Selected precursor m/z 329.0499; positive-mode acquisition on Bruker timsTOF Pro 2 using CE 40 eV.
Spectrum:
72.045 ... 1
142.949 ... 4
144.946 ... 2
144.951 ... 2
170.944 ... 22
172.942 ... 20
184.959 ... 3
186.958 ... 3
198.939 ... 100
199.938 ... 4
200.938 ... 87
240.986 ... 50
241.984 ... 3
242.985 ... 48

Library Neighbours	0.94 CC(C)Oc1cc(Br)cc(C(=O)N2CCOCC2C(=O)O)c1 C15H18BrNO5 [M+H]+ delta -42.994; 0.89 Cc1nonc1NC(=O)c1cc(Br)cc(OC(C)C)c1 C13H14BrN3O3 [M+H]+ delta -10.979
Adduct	[M+H]+
Formula	C13H17BrN2O3
Smiles	CC(C)Oc1cc(Br)cc(C(=O)NCCC(N)=O)c1
Name	3-{[3-bromo-5-(propan-2-yloxy)phenyl]formamido}propanamide
